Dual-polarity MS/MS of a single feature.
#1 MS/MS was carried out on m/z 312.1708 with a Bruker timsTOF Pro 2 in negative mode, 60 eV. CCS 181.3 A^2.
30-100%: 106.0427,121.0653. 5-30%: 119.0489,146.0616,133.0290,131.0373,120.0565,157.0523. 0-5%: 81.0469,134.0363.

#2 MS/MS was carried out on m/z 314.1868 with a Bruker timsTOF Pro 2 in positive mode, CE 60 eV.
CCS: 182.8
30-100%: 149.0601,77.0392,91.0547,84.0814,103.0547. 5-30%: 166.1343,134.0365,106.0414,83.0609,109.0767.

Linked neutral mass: 313.1781 from 312.1708 as [M-H]-; 313.1795 from 314.1868 as [M+H]+
formula	C18H23N3O2
fragments	from the [M-H]- precursor, 146.0616 C9H8NO-; 133.0290 C8H5O2-; 131.0373 C8H5NO-; 121.0653 C8H9O-; 119.0489 C8H7O-
smiles	C1CN(C(=O)c2ccc(CC)cc2O)CCC1c1ccnn1C
name	5-ethyl-2-[4-(1-methyl-1H-pyrazol-5-yl)piperidine-1-carbonyl]phenol
